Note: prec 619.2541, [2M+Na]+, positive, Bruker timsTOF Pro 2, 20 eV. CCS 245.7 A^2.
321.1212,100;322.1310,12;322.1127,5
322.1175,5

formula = C17H18N2O3
fragments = 321.1212 C17H18N2NaO3+
